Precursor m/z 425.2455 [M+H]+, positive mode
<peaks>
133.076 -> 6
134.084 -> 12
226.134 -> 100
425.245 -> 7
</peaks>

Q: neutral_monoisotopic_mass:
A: 424.2375
Q: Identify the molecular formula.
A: C26H28N6
Q: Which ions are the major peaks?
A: 226.134 C14H16N3+; 134.084 C8H10N2+; 133.076 C8H9N2+
Q: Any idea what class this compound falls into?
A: Organoheterocyclic compounds > Pyridines and derivatives > 2-pyridylmethylamines
Q: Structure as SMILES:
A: c1ccc(CN(CCN(Cc2ccccn2)Cc2ccccn2)Cc2ccccn2)nc1
Q: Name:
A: TPEN
Q: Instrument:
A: Orbitrap ID-X
Q: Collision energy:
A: NCE 20%
